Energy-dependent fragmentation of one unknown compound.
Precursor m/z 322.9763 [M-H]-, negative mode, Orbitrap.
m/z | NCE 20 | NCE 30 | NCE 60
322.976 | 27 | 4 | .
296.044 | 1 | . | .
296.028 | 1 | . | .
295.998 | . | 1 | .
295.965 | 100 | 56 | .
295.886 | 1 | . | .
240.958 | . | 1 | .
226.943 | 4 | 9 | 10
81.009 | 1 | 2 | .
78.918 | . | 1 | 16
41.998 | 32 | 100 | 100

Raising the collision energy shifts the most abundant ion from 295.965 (C8H6BrF3N3O-) to 41.998 (CNO-).
Q: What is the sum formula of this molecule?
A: C9H8BrF3N4O
Q: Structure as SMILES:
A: Cc1c(Br)c(C(F)(F)F)nn1CC(=O)NCC#N
